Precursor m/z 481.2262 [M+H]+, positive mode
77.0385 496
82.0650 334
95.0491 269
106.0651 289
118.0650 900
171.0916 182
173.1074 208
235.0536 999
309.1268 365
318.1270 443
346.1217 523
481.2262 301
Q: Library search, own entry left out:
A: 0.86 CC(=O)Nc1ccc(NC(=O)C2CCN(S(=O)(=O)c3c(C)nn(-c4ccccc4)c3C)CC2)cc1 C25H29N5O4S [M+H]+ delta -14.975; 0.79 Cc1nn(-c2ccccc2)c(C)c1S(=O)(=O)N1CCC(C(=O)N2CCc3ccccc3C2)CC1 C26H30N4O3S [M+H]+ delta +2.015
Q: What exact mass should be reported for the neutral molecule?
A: 480.2195
Q: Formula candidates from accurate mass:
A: C14H32F4N10S2 (+0.1 ppm), C22H37FO8S (-0.8 ppm), C23H30F2N4O5 (+1.0 ppm), C26H32N4O3S (-1.2 ppm), C19H37F4N2O3PS (-2.0 ppm); 115 CHNOPSFCl formulas within 5 ppm
Q: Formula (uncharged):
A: C26H32N4O3S
Q: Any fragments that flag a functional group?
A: 77.0385 = phenyl
Q: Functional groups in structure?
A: amide; sulfonamide; benzene ring; piperidine; pyrazole
Q: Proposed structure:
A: Cc1cc(C)c(NC(=O)C2CCN(S(=O)(=O)c3c(C)nn(-c4ccccc4)c3C)CC2)c(C)c1
Q: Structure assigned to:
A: 1-[(3,5-DIMETHYL-1-PHENYL-1H-PYRAZOL-4-YL)SULFONYL]-N-(2,4,6-TRIMETHYLPHENYL)PIPERIDINE-4-CARBOXAMIDE
Q: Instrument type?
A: Orbitrap ID-X, MSn scans merged into one pseudo-MS2
Q: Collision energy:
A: merged NCE 20/30/40/60
